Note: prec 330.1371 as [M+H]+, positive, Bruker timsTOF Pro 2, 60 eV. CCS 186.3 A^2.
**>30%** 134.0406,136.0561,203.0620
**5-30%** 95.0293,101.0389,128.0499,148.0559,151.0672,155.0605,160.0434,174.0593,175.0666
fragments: 203.0620 C11H8FN2O+, 175.0666 C10H8FN2+, 174.0593 C10H7FN2+, 160.0434 C9H5FN2+, 155.0605 C10H7N2+, 95.0293 C6H4F+
formula: C16H16FN5O2
rdbe: 11
groups: amide, alcohol, benzene ring, pyrazole, aryl fluoride
smiles: Cc1c(C(=O)Nc2cnn(CCO)c2)cnn1-c1ccccc1F
